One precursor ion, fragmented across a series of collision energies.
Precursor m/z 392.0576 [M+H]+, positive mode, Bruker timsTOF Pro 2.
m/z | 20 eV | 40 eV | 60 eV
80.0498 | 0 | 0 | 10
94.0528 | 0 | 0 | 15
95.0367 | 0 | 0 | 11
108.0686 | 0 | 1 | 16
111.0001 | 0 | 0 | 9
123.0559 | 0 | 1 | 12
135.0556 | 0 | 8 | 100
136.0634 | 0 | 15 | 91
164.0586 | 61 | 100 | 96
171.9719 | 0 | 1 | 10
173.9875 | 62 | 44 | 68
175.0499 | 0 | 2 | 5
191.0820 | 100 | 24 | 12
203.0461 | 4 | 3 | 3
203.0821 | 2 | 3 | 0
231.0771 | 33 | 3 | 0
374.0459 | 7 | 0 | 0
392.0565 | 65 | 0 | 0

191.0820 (C10H11N2O2+) is most intense at low collision energy but is overtaken by 135.0556 (C7H7N2O+) at high collision energy.
From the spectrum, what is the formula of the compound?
C18H15Cl2N3O3
SMILES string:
O=C1COc2cc(NC3CCN(c4ccc(Cl)cc4Cl)C3=O)ccc2N1
